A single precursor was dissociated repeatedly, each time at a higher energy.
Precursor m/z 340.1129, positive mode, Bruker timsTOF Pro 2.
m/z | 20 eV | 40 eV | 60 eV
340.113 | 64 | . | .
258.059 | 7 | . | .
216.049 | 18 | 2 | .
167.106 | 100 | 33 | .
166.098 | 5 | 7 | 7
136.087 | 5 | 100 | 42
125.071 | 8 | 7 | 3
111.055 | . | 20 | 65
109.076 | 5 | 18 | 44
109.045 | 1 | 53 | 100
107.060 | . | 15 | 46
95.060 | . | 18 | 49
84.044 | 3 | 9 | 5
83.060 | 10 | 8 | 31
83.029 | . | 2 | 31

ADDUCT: [M+H]+
FORMULA: C15H18FN3O3S
SMILES: c1(C2CN(S(=O)(=O)c3cccc(F)c3C)CCO2)cnn(C)c1
NAME: 4-(3-fluoro-2-methylbenzenesulfonyl)-2-(1-methyl-1H-pyrazol-4-yl)morpholine
